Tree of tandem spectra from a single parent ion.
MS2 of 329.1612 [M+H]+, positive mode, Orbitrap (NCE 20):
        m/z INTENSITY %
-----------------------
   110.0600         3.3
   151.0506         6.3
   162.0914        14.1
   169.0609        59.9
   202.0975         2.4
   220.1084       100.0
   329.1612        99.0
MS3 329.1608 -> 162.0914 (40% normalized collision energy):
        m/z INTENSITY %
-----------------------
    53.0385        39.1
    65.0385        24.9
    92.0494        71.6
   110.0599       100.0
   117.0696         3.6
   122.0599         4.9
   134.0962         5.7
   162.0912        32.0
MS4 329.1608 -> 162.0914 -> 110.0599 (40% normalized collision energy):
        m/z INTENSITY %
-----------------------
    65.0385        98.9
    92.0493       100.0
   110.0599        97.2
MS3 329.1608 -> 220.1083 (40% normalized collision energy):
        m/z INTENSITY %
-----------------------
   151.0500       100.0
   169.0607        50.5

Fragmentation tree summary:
C17H21N4O3+ -(C7H9N3O2)-> C10H12NO+ -(C4H4)-> C6H8NO+
C17H21N4O3+ -(C6H7NO)-> C11H14N3O2+
What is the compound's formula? C17H20N4O3
Deduced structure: C1CCn2nc(C(=O)N3CCC(Oc4cccc(C)n4)C3)cc2O1
